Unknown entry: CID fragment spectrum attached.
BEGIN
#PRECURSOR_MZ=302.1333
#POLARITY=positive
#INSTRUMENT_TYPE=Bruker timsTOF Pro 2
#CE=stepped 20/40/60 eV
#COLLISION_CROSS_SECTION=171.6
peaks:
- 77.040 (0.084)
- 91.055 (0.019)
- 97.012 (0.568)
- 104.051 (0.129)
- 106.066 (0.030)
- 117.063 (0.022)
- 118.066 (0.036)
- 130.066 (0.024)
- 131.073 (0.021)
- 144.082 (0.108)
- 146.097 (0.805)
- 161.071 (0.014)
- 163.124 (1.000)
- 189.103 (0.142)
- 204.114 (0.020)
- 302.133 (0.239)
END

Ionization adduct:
[M+H]+
What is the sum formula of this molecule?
C16H19N3OS
Suggested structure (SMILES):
O=C(NCc1cccs1)NC1CCN(c2ccccc2)C1
